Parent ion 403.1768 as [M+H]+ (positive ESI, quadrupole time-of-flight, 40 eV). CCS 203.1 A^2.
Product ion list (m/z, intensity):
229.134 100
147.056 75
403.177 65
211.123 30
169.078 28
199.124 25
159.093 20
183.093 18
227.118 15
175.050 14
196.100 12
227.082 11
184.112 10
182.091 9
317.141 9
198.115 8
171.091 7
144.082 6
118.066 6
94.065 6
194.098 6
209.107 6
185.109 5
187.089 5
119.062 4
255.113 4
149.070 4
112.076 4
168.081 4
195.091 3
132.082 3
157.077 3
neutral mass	402.1692
precursor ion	C23H23N4O3+
fragments	229.134 C14H17N2O+; 211.123 C14H15N2+; 199.124 C13H15N2+; 169.078 C11H9N2+; 147.056 C8H7N2O+
formula	C23H22N4O3
rdbe	15
groups	amide, lactam, benzene ring, pyrazole
smiles	O=C1Cc2cc(NC(=O)C3CCOC3c3ccnn3-c3ccccc3C)ccc2N1
name	(2S,3S)-2-[1-(2-methylphenyl)-1H-pyrazol-5-yl]-N-(2-oxo-2,3-dihydro-1H-indol-5-yl)oxolane-3-carboxamide
